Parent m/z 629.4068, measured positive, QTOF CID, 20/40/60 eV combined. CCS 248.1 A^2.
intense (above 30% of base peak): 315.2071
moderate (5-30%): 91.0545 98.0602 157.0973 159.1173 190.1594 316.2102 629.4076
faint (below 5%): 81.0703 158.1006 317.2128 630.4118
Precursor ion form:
[2M+H]+
Proposed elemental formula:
C19H26N2O2
What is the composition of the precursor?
C38H53N4O4+
What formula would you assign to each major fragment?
315.2071 C19H27N2O2+, 190.1594 C13H20N+, 159.1173 C12H15+, 157.0973 C7H13N2O2+, 91.0545 C7H7+
Hydrogen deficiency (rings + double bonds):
8
Resolved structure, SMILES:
C1(=O)CCCC(C(=O)N(C)C2CCCCC2c2ccccc2)N1
